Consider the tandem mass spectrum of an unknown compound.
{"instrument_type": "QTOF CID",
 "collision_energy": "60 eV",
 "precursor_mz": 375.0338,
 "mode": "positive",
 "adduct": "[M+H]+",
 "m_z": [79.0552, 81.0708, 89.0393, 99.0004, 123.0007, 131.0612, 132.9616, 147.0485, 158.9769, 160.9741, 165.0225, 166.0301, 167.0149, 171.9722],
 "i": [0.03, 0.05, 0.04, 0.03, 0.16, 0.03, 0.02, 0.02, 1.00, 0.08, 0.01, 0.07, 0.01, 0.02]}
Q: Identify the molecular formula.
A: C15H16Cl2N2O3S
Q: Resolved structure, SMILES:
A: O=S1(=O)CCCC(Cc2nc(Cc3c(Cl)cccc3Cl)no2)C1
